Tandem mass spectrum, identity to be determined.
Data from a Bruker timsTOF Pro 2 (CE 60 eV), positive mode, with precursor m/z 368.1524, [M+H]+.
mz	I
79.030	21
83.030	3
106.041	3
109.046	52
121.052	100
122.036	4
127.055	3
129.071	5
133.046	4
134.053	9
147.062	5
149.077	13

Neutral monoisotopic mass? 367.1445
Neutral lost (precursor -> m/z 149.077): C9H9N5O2
Indicative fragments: 109.046 = fluorobenzyl
Assigned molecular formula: C19H18FN5O2
Ring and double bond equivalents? 13
In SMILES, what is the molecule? O=C(CCc1nc(-c2ncccn2)no1)N1CCCC1c1cccc(F)c1
